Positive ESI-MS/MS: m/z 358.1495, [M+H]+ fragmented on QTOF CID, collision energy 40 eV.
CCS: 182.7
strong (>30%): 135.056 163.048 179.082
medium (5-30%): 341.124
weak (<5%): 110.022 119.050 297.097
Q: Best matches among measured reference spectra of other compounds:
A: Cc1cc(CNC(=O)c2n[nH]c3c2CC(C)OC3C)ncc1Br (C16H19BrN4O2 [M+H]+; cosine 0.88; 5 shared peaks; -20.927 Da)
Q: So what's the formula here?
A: C15H18F3N5O2
Q: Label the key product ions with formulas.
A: 341.124 C15H16F3N4O2+, 179.082 C9H11N2O2+, 163.048 C6H6F3N2+
Q: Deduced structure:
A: CC1Cc2c(C(=O)NCc3cc(C(F)(F)F)n(C)n3)n[nH]c2C(C)O1
